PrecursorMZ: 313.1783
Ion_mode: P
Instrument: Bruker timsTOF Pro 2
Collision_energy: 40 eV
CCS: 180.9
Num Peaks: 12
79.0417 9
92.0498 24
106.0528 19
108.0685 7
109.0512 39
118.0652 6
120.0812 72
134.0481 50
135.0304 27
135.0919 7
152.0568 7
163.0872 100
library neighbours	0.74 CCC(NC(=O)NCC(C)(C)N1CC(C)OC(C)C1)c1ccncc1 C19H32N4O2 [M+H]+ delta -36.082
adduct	[M+H]+
candidate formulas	C15H25ClN4O (-2.1 ppm), C13H29O6P (+2.7 ppm), C16H20N6O (+3.7 ppm), C18H26F2S (-4.2 ppm), C13H26F2N2O2S (+8.7 ppm); 29 CHNOPSFCl formulas within 10 ppm
formula	C16H20N6O
groups	nitrile, urea, pyridine, pyrazole
name	3-[4-cyano-1-(propan-2-yl)-1H-pyrazol-3-yl]-1-[1-(pyridin-4-yl)propyl]urea
smiles	CCC(NC(=O)Nc1nn(C(C)C)cc1C#N)c1ccncc1
